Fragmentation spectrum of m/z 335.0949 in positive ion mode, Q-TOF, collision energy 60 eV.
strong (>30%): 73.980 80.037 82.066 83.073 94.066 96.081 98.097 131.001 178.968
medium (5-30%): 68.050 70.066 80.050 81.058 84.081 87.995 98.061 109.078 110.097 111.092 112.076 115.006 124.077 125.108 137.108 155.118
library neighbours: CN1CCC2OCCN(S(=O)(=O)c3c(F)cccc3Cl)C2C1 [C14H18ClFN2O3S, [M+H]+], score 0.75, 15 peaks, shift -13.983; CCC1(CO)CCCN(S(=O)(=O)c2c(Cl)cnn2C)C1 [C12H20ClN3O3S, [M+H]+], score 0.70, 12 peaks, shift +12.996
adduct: [M+H]+
neutral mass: 334.0866
candidate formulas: C10H24ClN2O4PS (-2.0 ppm), C12H19ClN4O3S (+2.9 ppm), C14H16F2O7 (+3.6 ppm), C11H8F2N10O (+7.7 ppm), C16H21Cl2FO2 (-7.9 ppm); 91 CHNOPSFCl formulas within 10 ppm
formula: C12H19ClN4O3S
smiles: CN1CCC2OCCN(S(=O)(=O)c3c(Cl)cnn3C)C2C1
